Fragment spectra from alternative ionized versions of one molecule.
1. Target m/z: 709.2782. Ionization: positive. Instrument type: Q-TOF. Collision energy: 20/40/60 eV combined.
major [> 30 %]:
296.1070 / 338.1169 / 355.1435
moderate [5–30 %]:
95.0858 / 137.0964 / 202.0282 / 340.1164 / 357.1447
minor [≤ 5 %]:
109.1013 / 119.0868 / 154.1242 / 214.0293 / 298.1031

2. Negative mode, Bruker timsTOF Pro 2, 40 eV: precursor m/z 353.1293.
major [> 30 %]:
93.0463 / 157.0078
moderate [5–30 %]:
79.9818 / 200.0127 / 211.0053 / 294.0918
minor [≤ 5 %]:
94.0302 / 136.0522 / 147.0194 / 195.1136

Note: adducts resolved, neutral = 354.1355 from 709.2782 as [2M+H]+, 354.1366 from 353.1293 as [M-H]-.
- what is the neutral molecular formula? C15H22N4O4S
- Major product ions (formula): from the [M-H]- precursor, 294.0918 C13H16N3O3S-, 200.0127 C6H6N3O3S-, 157.0078 C5H5N2O2S-, 93.0463 C5H5N2-, 79.9818 H2NO2S-
- What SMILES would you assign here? NC(=O)CC(NC(=O)c1ccnc(S(N)(=O)=O)c1)C1CCCCC1
- Give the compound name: 3-cyclohexyl-3-[(2-sulfamoylpyridin-4-yl)formamido]propanamide
